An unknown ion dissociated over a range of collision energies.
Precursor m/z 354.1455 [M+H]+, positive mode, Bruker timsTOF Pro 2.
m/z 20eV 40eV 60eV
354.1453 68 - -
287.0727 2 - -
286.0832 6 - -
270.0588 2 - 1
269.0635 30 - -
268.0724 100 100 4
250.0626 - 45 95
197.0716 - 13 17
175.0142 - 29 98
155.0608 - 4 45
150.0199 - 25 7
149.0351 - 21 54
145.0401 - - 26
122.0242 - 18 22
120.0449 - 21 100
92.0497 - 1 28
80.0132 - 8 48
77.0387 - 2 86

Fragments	268.0724 C14H10N3O3+, 250.0626 C14H8N3O2+, 197.0716 C12H9N2O+, 175.0142 C8H3N2O3+, 150.0199 C7H4NO3+, 149.0351 C7H5N2O2+, 92.0497 C6H6N+, 77.0387 C6H5+
Formula	C19H19N3O4
Smiles	Cc1oc2[nH]c(=O)n(-c3ccccc3)c(=O)c2c1C(=O)NCC1CCC1
